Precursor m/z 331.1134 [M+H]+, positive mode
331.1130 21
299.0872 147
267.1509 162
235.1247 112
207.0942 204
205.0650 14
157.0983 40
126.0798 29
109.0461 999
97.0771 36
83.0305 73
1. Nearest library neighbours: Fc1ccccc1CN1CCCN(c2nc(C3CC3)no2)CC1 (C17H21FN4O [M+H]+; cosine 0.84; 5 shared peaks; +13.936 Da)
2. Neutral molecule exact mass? 330.1050
3. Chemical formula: C14H19FN2O4S
4. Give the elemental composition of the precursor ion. C14H20FN2O4S+
5. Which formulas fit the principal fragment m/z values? 299.0872 C13H16FN2O3S+, 207.0942 C11H15N2S+, 109.0461 C7H6F+
6. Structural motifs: methoxy; sulfonamide; carbamate; benzene ring; aryl fluoride
7. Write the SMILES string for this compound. O=S(=O)(Cc1cccc(F)c1)N1CCCN(C(=O)OC)CC1
8. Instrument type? Bruker timsTOF Pro 2
9. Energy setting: 20/40/60 eV combined
10. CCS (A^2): 165.2
